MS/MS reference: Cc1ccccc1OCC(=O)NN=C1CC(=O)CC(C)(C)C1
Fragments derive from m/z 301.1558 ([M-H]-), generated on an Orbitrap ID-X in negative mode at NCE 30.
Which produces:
- High [30-100%]: 107.0496 [C7H7O-]; 137.0964
- Mid [5-30%]: 123.0808 [C8H11O-]
